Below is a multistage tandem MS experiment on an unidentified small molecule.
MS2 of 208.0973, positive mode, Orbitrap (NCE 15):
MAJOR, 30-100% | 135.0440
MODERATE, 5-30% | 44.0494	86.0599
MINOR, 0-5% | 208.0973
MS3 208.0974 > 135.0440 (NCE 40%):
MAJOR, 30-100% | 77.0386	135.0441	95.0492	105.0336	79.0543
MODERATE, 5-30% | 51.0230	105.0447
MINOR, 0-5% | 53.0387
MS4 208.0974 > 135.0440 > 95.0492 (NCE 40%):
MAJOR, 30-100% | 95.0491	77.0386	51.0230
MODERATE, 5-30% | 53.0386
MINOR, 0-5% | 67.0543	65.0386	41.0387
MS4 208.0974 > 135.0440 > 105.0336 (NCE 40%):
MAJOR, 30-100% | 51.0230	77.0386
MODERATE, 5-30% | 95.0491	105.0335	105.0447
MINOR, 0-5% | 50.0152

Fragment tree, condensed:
C11H14NO3+ -(C3H7NO)-> C8H7O2+ -(C2O)-> C6H7O+
C11H14NO3+ -(C3H7NO)-> C8H7O2+ -(CH2O)-> C7H5O+
Adduct: [M+H]+
Formula: C11H13NO3
Smiles: CC(=O)N(C)Cc1ccc2c(c1)OCO2
